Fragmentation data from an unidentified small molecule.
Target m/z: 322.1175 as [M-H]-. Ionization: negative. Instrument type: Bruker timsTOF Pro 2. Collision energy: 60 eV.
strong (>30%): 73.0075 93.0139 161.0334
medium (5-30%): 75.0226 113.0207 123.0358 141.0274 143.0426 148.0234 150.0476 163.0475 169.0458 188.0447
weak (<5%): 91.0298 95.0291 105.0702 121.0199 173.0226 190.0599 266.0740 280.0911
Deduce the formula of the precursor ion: C16H15F3N3O-. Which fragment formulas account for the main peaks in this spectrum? 188.0447 C7H5F3N3-; 163.0475 C6H6F3N2-; 161.0334 C6H4F3N2-; 150.0476 C7H5FN3-; 143.0426 C6H5F2N2-; 141.0274 C6H3F2N2-; 123.0358 C6H4FN2-; 73.0075 C6H-. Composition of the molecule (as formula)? C16H16F3N3O. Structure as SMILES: Cc1ccccc1CC(=O)N1CCc2[nH]nc(C(F)(F)F)c2C1.
